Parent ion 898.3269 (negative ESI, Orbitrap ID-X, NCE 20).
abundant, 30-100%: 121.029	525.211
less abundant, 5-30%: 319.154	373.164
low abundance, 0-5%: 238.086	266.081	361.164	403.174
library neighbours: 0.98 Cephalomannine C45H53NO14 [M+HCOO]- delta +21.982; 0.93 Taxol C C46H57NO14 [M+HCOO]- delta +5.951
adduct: [M+HCOO]-
formula: C47H51NO14
class: Lipids and lipid-like molecules > Prenol lipids > Diterpenoids
name: 7-Epitaxol
smiles: CC(=O)OC1C(=O)C2(C)C(O)CC3OCC3(OC(C)=O)C2C(OC(=O)c2ccccc2)C2(O)CC(OC(=O)C(O)C(NC(=O)c3ccccc3)c3ccccc3)C(C)=C1C2(C)C
